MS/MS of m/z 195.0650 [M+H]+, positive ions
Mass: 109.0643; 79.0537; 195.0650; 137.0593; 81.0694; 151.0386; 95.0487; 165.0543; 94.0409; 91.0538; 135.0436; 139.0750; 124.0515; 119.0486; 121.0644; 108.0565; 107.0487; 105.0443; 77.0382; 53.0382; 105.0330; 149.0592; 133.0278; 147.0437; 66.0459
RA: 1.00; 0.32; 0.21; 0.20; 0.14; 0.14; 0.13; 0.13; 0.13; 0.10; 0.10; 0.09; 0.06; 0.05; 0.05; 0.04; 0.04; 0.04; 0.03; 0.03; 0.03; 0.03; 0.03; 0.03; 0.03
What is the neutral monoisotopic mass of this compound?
194.0579
Chemical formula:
C10H10O4
Structural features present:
lactone, methoxy, benzene ring
Common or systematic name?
5,7-Dimethoxyphthalide
Translate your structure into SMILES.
COc1cc2c(c(OC)c1)C(=O)OC2
Known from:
Helichrysum italicum
Instrument:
Orbitrap ID-X
Collision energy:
NCE 45%
